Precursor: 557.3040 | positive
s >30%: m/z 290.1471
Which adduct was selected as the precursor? [2M+Na]+
Formula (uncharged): C13H21N3O3
Which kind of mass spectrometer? Bruker timsTOF Pro 2
Which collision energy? 20/40/60 eV combined
CCS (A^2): 244.3
